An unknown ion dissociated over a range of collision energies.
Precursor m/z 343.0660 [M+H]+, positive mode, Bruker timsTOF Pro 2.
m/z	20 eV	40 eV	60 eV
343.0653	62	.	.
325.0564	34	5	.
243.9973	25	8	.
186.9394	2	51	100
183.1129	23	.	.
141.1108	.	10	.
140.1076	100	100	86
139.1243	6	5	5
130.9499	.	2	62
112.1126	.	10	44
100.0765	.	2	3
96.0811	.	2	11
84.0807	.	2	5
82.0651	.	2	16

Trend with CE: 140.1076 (C8H14NO+) dominant early, 186.9394 (C6H4BrO2+) dominant late.
1. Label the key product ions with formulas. 325.0564 C14H18BrN2O2+, 243.9973 C9H11BrNO2+, 186.9394 C6H4BrO2+, 183.1129 C9H15N2O2+, 140.1076 C8H14NO+, 130.9499 C4H4Br+, 112.1126 C7H14N+, 96.0811 C6H10N+
2. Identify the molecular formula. C14H19BrN2O3
3. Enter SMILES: Cc1cc(C(=O)NCC(C)N2CCCCC2=O)oc1Br
